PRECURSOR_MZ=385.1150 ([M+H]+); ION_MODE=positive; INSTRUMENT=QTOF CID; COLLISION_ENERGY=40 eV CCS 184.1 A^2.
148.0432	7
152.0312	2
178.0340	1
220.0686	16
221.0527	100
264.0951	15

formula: C16H18F2N4O3S
smiles: Cc1cc(C(=O)NCCN2CCCS2(=O)=O)nn1-c1c(F)cccc1F
